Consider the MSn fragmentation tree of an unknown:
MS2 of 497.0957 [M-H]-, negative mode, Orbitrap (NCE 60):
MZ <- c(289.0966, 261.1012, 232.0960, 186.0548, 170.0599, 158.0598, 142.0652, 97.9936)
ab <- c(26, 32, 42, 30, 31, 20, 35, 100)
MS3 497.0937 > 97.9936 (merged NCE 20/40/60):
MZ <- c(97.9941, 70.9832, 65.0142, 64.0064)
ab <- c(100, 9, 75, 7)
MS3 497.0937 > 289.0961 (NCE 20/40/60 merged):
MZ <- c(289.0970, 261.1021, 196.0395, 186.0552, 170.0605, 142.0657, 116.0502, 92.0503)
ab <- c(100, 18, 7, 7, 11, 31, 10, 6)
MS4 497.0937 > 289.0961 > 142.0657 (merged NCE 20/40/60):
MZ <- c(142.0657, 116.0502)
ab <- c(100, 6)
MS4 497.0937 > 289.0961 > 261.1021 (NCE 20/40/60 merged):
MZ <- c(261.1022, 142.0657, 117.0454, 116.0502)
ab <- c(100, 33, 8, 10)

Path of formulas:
C23H21N4O5S2- -(C20H19N2O5S)-> C3H2N2S-
- From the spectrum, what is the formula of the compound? C23H22N4O5S2
- Structure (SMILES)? c1cc(S(=O)(=O)Nc2nccs2)ccc1NC1=CC(C)(C(=O)OCC)N(c2ccccc2)C1=O
